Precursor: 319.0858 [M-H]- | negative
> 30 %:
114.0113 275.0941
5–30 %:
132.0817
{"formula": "C16H17ClN2O3", "fragments": "275.0941 C15H16ClN2O-; 132.0817 C9H10N-; 114.0113 C5H5ClN-", "smiles": "Cc1cc(C)cc(C(NC(=O)c2cc(Cl)cn2C)C(=O)O)c1", "instrument": "Bruker timsTOF Pro 2", "collision_energy": "stepped 20/40/60 eV", "ccs": "271.1"}
